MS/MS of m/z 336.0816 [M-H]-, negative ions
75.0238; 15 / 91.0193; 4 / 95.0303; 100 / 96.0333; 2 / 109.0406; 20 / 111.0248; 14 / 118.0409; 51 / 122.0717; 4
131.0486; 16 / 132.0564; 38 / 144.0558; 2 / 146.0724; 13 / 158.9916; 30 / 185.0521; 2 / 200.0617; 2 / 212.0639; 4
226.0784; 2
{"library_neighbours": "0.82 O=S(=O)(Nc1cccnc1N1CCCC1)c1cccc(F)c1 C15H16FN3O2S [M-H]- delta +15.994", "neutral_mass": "337.0896", "formula": "C15H16FN3O3S", "fragments": "132.0564 C7H6N3-, 118.0409 C6H4N3-, 95.0303 C6H4F-", "smiles": "O=S(=O)(Nc1cccnc1N1CCOCC1)c1cccc(F)c1", "instrument": "Bruker timsTOF Pro 2", "collision_energy": "60 eV", "ccs": "171.8"}
